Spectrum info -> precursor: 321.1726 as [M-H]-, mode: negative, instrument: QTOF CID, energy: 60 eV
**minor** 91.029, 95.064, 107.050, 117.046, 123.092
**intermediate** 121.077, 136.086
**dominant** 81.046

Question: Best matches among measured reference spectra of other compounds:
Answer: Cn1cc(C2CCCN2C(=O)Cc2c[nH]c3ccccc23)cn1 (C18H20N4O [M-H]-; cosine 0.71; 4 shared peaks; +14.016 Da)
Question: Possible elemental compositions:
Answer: C16H31FOS2 (-0.5 ppm), C19H22N4O (+1.6 ppm), C14H22F4N4 (+5.6 ppm); 26 CHNOPSFCl formulas within 10 ppm
Question: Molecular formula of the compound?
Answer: C19H22N4O
Question: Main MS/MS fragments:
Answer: 136.086 C7H10N3-; 121.077 C7H9N2-; 117.046 C7H5N2-; 107.050 C7H7O-; 81.046 C4H5N2-
Question: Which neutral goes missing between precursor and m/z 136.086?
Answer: C12H11NO
Question: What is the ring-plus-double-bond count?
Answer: 11
Question: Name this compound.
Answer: 3-(1H-indol-3-yl)-1-[2-(1-methyl-1H-pyrazol-4-yl)pyrrolidin-1-yl]propan-1-one
Question: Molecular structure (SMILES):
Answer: Cn1cc(C2CCCN2C(=O)CCc2c[nH]c3ccccc23)cn1
